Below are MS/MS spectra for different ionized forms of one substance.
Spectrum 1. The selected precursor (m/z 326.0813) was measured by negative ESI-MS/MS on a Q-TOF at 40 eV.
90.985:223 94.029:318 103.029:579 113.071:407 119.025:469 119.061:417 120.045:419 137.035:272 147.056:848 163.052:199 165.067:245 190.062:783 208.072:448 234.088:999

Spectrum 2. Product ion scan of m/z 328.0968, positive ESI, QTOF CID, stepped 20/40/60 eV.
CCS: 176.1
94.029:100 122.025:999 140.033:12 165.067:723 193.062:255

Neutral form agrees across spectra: 327.0886 from 326.0813 as [M-H]-; 327.0895 from 328.0968 as [M+H]+.
{"formula": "C13H17N3O5S", "fragments": "from the [M+H]+ precursor, 193.062 C9H9N2O3+; 165.067 C8H9N2O2+; 122.025 C6H4NO2+; 94.029 C5H4NO+", "smiles": "CC(NC(=O)c1cccnc1O)C(=O)N1CCS(=O)(=O)CC1"}
